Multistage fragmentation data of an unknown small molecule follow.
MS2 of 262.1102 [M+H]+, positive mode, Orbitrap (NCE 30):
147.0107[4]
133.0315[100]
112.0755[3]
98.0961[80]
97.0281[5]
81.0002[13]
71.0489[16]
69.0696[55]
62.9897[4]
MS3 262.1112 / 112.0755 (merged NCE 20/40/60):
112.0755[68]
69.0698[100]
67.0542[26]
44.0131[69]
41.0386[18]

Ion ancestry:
C11H20NO4S+, minus C5H10O3S gives C6H10NO+
- Determine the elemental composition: C11H19NO4S
- Elucidated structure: C1OCC1(CS(C)(=O)=O)C(=O)NC1CCCC1
